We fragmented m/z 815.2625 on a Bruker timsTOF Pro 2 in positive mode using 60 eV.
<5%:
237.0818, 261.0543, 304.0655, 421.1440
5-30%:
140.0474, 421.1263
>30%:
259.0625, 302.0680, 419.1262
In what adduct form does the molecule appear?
[2M+Na]+
Which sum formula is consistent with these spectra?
C19H20N6O2S
What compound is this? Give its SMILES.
Cc1ccc(-c2nnc(SCC(=O)N3CCN(c4ncccn4)CC3)o2)cc1
Identify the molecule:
2-{[5-(4-methylphenyl)-1,3,4-oxadiazol-2-yl]sulfanyl}-1-[4-(pyrimidin-2-yl)piperazin-1-yl]ethan-1-one
